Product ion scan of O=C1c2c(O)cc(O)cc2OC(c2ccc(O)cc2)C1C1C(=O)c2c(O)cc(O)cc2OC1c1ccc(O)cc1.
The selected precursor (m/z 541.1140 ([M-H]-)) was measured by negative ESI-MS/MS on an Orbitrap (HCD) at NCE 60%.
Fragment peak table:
# Big peaks
125.0237 [C6H5O3-] 151.0029 [C7H3O4-]
# Mid-size peaks
309.0394 [C17H9O6-] 107.0132 [C6H3O2-] 57.0340 [C3H5O-] 277.0497 [C17H9O4-] 283.0602 [C16H11O5-] 65.0027 [C4HO-]
